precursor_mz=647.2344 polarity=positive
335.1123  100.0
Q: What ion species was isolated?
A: [2M+Na]+
Q: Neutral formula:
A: C16H16N4O3
Q: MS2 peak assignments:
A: 335.1123 C16H16N4NaO3+
Q: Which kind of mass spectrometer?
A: Bruker timsTOF Pro 2
Q: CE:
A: 20 eV
Q: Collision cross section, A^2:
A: 248.3
